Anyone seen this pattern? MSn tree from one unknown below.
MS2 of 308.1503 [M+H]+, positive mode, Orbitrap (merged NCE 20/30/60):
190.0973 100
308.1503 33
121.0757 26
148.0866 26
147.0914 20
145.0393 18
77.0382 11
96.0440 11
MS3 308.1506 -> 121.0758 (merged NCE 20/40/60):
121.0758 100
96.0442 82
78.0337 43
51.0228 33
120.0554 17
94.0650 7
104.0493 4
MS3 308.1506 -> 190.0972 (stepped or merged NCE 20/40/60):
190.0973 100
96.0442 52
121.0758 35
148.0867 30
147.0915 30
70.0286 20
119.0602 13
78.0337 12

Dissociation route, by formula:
C17H18N5O+ -(C10H9N3O)-> C7H9N2+
C17H18N5O+ -(C7H6N2)-> C10H12N3O+
Give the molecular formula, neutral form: C17H17N5O
Compound: 1-(3-PHENYL-1,2,4-OXADIAZOL-5-YL)-4-(PYRIDIN-2-YL)PIPERAZINE
Q: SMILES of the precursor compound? c1ccc(-c2noc(N3CCN(c4ccccn4)CC3)n2)cc1
